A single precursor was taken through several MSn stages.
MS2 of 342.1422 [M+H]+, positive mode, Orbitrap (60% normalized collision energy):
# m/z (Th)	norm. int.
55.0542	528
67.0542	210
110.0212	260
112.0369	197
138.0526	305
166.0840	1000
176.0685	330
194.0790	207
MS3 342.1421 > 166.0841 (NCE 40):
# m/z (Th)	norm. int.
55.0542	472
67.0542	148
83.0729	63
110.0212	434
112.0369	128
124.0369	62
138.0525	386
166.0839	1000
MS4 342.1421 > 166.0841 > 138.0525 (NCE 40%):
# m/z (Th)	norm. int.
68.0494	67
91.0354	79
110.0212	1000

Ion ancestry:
C16H19F3N3O2+ -(C9H8N2O2)-> C7H11F3N+ -(C2H4)-> C5H7F3N+
FORMULA: C16H18F3N3O2
SMILES: O=C1CN(C(=O)C2CCN(CC(F)(F)F)CC2)c2ccccc2N1
